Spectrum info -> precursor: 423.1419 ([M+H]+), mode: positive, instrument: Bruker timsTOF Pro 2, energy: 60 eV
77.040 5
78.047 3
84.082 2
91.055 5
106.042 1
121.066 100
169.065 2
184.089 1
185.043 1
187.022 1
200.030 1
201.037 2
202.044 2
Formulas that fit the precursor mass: C20H26N2O4S2 (+2.9 ppm), C11H25Cl2FN8O4 (-3.2 ppm), C16H24ClFN4O6 (-5.3 ppm), C19H25F3O5S (-6.8 ppm), C22H20FN4O2P (+9.1 ppm); 219 CHNOPSFCl formulas within 10 ppm
Suggest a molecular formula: C20H26N2O4S2
What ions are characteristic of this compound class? 121.066 = methoxybenzyl, 91.055 = benzyl/tropylium, 77.040 = phenyl
Output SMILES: c1(CC(=O)N(C)Cc2ccc(OC)cc2)ccc(S(=O)(=O)N2CCCCC2)s1
